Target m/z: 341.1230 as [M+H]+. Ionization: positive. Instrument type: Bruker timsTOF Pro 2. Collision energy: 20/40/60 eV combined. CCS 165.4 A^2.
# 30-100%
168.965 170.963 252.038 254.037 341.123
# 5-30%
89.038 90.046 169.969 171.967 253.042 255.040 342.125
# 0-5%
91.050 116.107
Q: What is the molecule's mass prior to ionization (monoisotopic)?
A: 340.1150
Q: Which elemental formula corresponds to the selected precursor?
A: C16H26BrN2O+
Q: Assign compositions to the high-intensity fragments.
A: 252.038 C12H15BrN+; 168.965 C7H6Br+; 90.046 C7H6+; 89.038 C7H5+
Q: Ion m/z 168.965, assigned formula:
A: C7H6Br+
Q: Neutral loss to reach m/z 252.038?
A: C4H11NO
Q: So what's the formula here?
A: C16H25BrN2O
Q: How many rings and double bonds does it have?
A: 5
Q: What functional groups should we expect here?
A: alcohol, secondary amine, tertiary amine, benzene ring, piperidine, aryl bromide
Q: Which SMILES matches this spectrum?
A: CCC(CO)NC1CCN(Cc2ccccc2Br)CC1
Q: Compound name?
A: 2-({1-[(2-bromophenyl)methyl]piperidin-4-yl}amino)butan-1-ol
